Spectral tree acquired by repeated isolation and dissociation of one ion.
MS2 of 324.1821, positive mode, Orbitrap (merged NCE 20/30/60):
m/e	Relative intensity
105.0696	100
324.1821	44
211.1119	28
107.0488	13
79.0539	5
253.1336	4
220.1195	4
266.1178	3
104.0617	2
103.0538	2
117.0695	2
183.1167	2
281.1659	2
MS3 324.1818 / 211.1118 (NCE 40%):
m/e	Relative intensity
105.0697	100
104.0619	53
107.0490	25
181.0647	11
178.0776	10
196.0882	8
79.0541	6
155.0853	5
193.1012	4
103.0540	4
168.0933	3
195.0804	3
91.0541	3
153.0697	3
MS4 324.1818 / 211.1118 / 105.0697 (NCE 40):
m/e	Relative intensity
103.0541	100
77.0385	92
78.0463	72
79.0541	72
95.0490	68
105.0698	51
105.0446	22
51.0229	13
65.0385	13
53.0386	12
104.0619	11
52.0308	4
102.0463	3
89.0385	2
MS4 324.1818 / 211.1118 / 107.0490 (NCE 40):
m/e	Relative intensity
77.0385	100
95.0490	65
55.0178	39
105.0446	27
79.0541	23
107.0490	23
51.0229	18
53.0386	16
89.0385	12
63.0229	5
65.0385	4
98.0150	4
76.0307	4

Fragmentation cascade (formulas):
C18H22N5O+, minus C3H7N5 gives C15H15O+, minus C7H6O gives C8H9+
C18H22N5O+, minus C3H7N5 gives C15H15O+, minus C8H8 gives C7H7O+
1. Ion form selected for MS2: [M+H]+
2. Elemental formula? C18H21N5O
3. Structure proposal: CCn1nnnc1NCc1cccc(OCc2ccc(C)cc2)c1
